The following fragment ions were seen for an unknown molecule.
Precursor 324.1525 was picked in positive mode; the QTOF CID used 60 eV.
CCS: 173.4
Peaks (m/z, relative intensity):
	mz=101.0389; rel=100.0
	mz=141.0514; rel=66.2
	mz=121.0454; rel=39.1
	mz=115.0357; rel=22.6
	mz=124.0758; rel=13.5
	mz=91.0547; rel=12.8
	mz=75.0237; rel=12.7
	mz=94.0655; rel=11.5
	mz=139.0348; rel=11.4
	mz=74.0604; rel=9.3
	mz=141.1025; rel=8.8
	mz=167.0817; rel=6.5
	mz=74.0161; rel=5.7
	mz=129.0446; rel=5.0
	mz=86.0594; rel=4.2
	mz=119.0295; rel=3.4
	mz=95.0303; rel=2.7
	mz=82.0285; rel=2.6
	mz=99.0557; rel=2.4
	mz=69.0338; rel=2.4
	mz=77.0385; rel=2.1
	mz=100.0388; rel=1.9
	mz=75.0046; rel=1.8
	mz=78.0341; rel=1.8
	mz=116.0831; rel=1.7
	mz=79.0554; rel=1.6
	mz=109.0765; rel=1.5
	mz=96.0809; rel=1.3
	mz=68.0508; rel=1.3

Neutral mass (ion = [M+H]+): 324.1525 - 1.0073 = 323.1452 Da.
Taking C16H19F2N3O2 from the 34 candidates at 10 ppm (+2.1 ppm error, RDBE 8).
Fragment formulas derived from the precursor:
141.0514 C8H7F2+, loss of C8H13N3O2
139.0348 C8H5F2+, loss of C8H15N3O2
124.0758 C7H10NO+, loss of C9H10F2N2O
115.0357 C6H5F2+, loss of C10H15N3O2
101.0389 C8H5+, loss of C8H15F2N3O2
94.0655 C6H8N+, loss of C10H12F2N2O2
91.0547 C7H7+, loss of C9H13F2N3O2; benzyl/tropylium
Fragment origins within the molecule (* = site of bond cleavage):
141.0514 *C(C)c1cccc(F)c1F
139.0348 *C(C)c1cccc(F)c1F
124.0758 *CC(C*)NC(=O)C1CC1
115.0357 *c1cccc(F)c1F
Note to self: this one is CC(NC(=O)N1CC(NC(=O)C2CC2)C1)c1cccc(F)c1F, C16H19F2N3O2.
